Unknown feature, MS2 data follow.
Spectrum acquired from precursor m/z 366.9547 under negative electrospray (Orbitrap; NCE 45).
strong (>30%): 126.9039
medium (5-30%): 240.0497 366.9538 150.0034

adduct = [M-H]-
neutral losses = I (an iodine radical) to 240.0497
formula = C11H8F3IN2O
smiles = Cc1cc(I)ccc1-n1[nH]c(C(F)(F)F)cc1=O
